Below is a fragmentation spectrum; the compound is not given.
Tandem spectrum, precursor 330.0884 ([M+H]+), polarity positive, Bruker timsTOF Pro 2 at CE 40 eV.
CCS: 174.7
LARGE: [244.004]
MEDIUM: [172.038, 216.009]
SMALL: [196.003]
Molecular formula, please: C14H14F3N3OS. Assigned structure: C1CN(C(=O)c2sc3nc(C(F)(F)F)ccc3c2C)CC1N.
